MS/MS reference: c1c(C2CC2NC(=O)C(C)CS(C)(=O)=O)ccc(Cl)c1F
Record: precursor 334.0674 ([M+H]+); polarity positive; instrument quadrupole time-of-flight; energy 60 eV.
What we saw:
Strong (over 30%)	133.046 [C9H6F+],134.054 [C9H7F+],143.007 [C7H5ClF+]
Medium (5 to 30%)	151.080
Weak (up to 5%)	69.034 [C4H5O+],107.030 [C7H4F+],171.024,186.049 [C9H10ClFN+]
